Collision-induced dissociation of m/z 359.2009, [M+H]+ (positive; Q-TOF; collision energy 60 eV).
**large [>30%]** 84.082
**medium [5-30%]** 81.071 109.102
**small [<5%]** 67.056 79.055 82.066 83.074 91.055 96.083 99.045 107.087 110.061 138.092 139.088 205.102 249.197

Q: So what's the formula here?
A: C17H30N2O4S
Q: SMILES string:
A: CCCC1CC(C(=O)N2CCCC(N3CCCS3(=O)=O)C2)CCO1
